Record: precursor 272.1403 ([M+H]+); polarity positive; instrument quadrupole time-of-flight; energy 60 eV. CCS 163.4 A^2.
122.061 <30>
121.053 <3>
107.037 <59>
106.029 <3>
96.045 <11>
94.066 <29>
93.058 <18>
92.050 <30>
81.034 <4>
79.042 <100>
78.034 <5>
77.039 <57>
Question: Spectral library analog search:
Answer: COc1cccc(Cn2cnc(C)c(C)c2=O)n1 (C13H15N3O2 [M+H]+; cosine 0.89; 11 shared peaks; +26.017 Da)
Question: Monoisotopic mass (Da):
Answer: 271.1321
Question: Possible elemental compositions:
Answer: C12H18FN3O3 (-0.7 ppm), C13H22NO3P (-2.6 ppm), C15H17N3O2 (+3.5 ppm), C10H15F2N7 (-9.9 ppm); 19 CHNOPSFCl formulas within 10 ppm
Question: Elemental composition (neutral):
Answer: C15H17N3O2
Question: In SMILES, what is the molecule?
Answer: COc1cccc(Cn2cnc(C3CCC3)cc2=O)n1
Question: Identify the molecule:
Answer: 6-cyclobutyl-3-[(6-methoxypyridin-2-yl)methyl]-3,4-dihydropyrimidin-4-one
